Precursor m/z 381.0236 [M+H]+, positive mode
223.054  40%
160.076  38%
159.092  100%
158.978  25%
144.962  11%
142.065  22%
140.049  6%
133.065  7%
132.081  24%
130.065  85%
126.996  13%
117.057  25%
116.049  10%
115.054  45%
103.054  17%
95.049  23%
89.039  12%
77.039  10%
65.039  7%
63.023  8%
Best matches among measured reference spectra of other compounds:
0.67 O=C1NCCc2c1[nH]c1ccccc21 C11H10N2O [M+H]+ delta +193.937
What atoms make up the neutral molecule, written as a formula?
C15H13ClN4O2S2
The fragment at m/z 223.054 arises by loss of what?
C5H3ClN2S
Motif-indicating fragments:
130.065 = indolylmethyl (quinolinium), 77.039 = phenyl
Calc. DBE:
11
Structure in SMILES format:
NCCc1cn(S(=O)(=O)c2c(Cl)nc3sccn23)c2ccccc12
Instrument:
Orbitrap ID-X, MSn scans merged into one pseudo-MS2
CE:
NCE 15/20/40/60 merged
